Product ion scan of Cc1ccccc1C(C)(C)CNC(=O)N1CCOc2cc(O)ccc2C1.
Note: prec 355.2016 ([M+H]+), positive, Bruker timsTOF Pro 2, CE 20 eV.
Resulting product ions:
over 30%: m/z 166.087,355.202
5 to 30%: m/z 149.061,233.165
up to 5%: m/z 123.045,192.066,209.093,263.140
CCS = 178.4
